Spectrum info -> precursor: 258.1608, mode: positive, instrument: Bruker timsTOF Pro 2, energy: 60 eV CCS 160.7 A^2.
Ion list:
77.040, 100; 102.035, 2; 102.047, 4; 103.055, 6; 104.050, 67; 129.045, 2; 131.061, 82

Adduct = [M+H]+
Precursor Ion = C15H20N3O+
Fragments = 131.061 C8H7N2+, 77.040 C6H5+
Diagnostic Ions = 77.040 = phenyl
Formula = C15H19N3O
Rdbe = 8
Groups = tertiary amine; benzene ring; morpholine; pyrazole
Smiles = c1ccc2c(CN3CCOCC34CCC4)n[nH]c2c1
